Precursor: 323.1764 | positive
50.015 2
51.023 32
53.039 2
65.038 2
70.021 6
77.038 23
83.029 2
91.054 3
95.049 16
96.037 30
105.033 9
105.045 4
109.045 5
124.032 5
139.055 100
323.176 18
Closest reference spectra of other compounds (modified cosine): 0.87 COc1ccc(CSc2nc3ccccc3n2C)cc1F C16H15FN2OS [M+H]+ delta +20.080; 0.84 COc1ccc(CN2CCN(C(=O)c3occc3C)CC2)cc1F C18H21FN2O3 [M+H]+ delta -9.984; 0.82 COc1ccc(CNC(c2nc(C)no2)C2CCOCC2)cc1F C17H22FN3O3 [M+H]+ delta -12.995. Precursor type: [M+H]+. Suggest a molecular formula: C17H23FN2O3. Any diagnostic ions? 109.045 = fluorobenzyl, 91.054 = benzyl/tropylium, 77.038 = phenyl. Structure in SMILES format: COc1ccc(CN2CCOC(C(=O)N3CCCC3)C2)cc1F. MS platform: Orbitrap ID-X, MSn scans merged into one pseudo-MS2. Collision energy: stepped or merged NCE 20/30/40/60.
